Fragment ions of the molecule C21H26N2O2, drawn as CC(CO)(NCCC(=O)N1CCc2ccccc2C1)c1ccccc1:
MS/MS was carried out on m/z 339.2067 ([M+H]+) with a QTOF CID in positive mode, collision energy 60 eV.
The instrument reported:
peaks = [(77.0395, 4, "C6H5+"), (91.0547, 24, "C7H7+"), (93.0706, 4, "C7H9+"), (105.0704, 38, "C8H9+"), (115.0548, 50, "C9H7+"), (117.0704, 61, "C9H9+"), (119.0734, 7, "C8H9N+"), (132.0817, 8, "C9H10N+"), (134.0970, 100, "C9H12N+"), (142.0657, 78, "C10H8N+"), (160.0762, 45, "C10H10NO+"), (188.1076, 20, "C12H14NO+")]
Collision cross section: 186.3
